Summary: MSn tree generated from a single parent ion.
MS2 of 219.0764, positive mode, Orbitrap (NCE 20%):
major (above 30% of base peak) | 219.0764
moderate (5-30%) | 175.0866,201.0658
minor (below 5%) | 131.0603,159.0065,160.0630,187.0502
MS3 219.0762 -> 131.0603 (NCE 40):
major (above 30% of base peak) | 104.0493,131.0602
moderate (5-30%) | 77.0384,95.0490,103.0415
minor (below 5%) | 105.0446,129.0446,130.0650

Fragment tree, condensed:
C11H11N2O3+ -(C3H4O3)-> C8H7N2+
1. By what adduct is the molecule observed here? [M+H]+
2. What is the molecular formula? C11H10N2O3
3. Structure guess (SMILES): COc1c(C(=O)O)cnn1-c1ccccc1
